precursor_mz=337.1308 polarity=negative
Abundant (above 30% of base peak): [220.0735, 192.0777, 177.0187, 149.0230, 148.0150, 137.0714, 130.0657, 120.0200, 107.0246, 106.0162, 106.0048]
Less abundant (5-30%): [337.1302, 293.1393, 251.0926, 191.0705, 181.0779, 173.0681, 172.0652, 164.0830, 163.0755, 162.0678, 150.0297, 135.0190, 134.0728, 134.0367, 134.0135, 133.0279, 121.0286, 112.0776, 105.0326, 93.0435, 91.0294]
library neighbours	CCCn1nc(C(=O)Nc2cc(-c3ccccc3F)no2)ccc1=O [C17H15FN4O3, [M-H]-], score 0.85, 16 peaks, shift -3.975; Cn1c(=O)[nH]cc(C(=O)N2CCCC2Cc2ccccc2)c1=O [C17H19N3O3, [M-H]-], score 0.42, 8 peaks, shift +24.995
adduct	[M-H]-
neutral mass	338.1379
formula	C18H18N4O3
smiles	CCCn1nc(C(=O)Nc2cc(-c3ccc(C)cc3)no2)ccc1=O
name	N-[3-(4-methylphenyl)-1,2-oxazol-5-yl]-6-oxo-1-propyl-1,6-dihydropyridazine-3-carboxamide
instrument	Bruker timsTOF Pro 2
collision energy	40 eV
ccs	204.8
